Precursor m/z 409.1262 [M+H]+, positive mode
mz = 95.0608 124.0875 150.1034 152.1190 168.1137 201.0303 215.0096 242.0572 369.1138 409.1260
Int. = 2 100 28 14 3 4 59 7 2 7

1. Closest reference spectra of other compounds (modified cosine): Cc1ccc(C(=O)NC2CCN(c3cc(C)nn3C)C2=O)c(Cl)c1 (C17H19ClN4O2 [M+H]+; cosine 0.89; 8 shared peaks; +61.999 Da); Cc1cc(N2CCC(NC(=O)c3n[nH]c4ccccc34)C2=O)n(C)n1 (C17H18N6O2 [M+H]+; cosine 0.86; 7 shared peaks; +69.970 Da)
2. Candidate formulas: C13H21ClF4N4O4 (+0.4 ppm), C12H22F2N2O11 (-0.6 ppm), C17H18F2N6O2S (+2.3 ppm), C18H30Cl2N2S2 (-9.4 ppm); 205 CHNOPSFCl formulas within 10 ppm
3. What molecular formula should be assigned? C17H18F2N6O2S
4. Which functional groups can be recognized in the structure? amide, lactam, thiophene, pyrazole
5. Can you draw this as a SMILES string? Cc1cc(N2CCC(NC(=O)c3cc4c(C(F)F)nn(C)c4s3)C2=O)n(C)n1
6. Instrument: Bruker timsTOF Pro 2
7. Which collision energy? 40 eV
8. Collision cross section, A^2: 202.3
